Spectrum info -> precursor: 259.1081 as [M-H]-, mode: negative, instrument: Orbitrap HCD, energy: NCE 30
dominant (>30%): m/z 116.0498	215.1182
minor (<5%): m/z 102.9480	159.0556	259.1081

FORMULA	C14H16N2O3
FRAGMENTS	215.1182 C13H15N2O-
CLASS	Organic acids and derivatives > Carboxylic acids and derivatives > Amino acids, peptides, and analogues
GROUPS	carboxylic acid; amide; benzene ring; indole
SMILES	C(=O)(NC(CCC)C(=O)O)c1cc2ccccc2[nH]1
